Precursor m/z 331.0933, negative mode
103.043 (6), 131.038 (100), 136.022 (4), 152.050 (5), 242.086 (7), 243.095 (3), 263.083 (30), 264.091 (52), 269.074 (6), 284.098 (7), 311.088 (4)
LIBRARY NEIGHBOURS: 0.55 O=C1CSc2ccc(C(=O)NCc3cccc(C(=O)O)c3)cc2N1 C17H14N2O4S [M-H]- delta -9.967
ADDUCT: [M-H]-
FORMULA: C17H17FN2O2S
PRECURSOR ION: C17H16FN2O2S-
SMILES: CSCc1ccc(NC(=O)c2ccc(F)c(NC(C)=O)c2)cc1
INSTRUMENT: Bruker timsTOF Pro 2
COLLISION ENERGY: 40 eV
CCS: 185.3
